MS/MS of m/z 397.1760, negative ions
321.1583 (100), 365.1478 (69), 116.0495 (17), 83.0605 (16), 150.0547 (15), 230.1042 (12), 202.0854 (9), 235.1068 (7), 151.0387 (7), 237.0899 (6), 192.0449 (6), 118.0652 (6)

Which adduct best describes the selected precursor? [M-H]-. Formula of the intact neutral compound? C22H26N2O5. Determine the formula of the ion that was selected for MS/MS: C22H25N2O5-. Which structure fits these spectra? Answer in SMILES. COC(=O)C(Cc1ccccc1)NC(=O)CCCNC(=O)c1cccc(OC)c1. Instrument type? Orbitrap ID-X. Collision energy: NCE 20%.
